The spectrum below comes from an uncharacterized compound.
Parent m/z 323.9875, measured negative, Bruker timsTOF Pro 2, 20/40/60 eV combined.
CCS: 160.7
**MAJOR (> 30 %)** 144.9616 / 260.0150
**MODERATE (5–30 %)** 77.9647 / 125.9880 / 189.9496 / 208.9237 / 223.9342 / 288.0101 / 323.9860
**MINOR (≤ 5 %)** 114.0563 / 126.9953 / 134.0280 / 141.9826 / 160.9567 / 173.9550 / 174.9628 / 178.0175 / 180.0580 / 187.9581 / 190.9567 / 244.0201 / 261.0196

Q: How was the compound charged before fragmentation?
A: [M-H]-
Q: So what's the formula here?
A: C11H13Cl2NO4S
Q: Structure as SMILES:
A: CC(C)C(NS(=O)(=O)c1c(Cl)cccc1Cl)C(=O)O
